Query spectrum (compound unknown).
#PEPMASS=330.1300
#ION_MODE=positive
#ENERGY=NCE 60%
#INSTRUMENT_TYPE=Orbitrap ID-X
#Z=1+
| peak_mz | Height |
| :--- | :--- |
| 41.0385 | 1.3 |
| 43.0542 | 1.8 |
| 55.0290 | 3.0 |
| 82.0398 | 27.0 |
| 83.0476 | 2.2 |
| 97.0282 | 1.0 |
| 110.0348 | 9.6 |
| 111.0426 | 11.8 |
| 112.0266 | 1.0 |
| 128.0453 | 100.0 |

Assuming [M+H]+, what neutral mass results? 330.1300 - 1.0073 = 329.1227 Da.
Elemental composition C13H19N3O7 (+1.3 ppm, RDBE 6), picked from 26 formulas within 5 ppm.
Peak-by-peak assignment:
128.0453 C4H6N3O2+, loss of C9H14O5
111.0426 C4H5N3O+, loss of C9H15O6
110.0348 C4H4N3O+, loss of C9H16O6
82.0398 C3H4N3+, loss of C10H16O7
Explained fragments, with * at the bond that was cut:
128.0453 *n1ccc(NO)nc1=O
111.0426 *Nc1ccn(*)c(=O)n1
110.0348 *Nc1ccn(*)c(=O)n1
Structure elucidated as CC(C)C(=O)OCC1OC(n2ccc(NO)nc2=O)C(O)C1O; its formula is C13H19N3O7.
